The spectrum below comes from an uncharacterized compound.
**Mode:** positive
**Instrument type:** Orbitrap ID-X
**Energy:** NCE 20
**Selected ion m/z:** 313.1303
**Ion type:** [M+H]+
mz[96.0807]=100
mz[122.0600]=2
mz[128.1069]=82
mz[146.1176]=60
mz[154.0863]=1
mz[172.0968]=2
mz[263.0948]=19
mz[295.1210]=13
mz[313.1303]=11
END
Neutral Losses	H2O (water) to 295.1210
Formula	C15H21ClN2O3
Groups	alcohol, methoxy, urea, benzene ring, piperidine, aryl chloride
Smiles	COCC1(O)CCN(C(=O)Nc2ccc(Cl)cc2C)CC1
